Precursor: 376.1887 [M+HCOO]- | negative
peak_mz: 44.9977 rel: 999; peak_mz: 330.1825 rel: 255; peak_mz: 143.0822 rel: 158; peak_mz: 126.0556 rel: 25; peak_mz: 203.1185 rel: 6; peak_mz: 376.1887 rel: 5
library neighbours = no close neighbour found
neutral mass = 331.1896
formula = C18H25N3O3
precursor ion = C19H26N3O5-
smiles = Cc1ccc2c(c1)C(NC(=O)NCC1CCC(C(N)=O)O1)C(C)C2
instrument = Orbitrap ID-X
collision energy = NCE 20%
